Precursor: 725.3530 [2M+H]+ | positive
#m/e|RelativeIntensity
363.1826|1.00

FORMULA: C21H22N4O2
FRAGMENTS: 363.1826 C21H23N4O2+
RDBE: 13
INSTRUMENT: Bruker timsTOF Pro 2
COLLISION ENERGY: 40 eV
CCS: 289.5
